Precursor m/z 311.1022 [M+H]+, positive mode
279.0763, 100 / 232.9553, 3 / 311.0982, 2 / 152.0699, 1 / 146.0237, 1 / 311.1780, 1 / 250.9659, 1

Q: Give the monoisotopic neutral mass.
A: 310.0954
Q: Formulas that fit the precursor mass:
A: C17H14N2O4 (-1.4 ppm), C7H18ClF3N6S (-1.6 ppm), C18H15FN2S (+3.0 ppm), C17H17ClF2O (+4.3 ppm); 29 CHNOPSFCl formulas within 5 ppm
Q: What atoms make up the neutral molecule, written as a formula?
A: C17H14N2O4
Q: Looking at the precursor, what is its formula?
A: C17H15N2O4+
Q: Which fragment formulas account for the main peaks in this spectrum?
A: 279.0763 C16H11N2O3+
Q: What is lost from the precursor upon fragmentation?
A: CH4O (methanol) to 279.0763
Q: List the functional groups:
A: ester, amide, methoxy, benzene ring
Q: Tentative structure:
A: c1(C(=O)OC)ccccc1NC(=O)Cc1noc2ccccc12
Q: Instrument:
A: Orbitrap ID-X
Q: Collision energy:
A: NCE 15
